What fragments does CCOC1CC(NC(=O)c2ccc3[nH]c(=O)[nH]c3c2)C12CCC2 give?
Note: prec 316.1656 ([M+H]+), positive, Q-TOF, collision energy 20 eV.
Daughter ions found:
m/z 77.039; 6 / 83.086; 7 / 91.055; 9 / 93.070; 35 / 95.086; 4 / 111.081; 14 / 139.112; 8 / 161.035; 100 / 178.061; 8 / 316.166; 63
